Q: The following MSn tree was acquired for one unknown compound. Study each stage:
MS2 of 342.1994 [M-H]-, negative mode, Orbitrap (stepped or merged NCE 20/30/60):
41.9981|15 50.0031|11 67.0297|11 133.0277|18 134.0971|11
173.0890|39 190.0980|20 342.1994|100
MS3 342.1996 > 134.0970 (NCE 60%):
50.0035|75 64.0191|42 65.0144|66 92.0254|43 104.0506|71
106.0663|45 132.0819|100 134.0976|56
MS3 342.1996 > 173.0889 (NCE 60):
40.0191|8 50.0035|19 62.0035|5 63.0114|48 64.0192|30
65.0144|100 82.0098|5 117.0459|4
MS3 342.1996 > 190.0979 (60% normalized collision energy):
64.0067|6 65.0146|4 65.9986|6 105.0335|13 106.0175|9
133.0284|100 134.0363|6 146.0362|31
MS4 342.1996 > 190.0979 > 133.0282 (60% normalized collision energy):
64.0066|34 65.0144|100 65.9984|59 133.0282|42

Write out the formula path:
C17H26F2N3O2- -(C8H14F2N2O2)-> C9H12N-
C17H26F2N3O2- -(C9H15NO2)-> C8H11F2N2-
C17H26F2N3O2- -(C7H14F2O)-> C10H12N3O-
Provide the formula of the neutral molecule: C17H27F2N3O2. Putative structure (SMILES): CC(C)Cn1ncc(C(=O)NCC2(O)CCCCCC2)c1C(F)F.
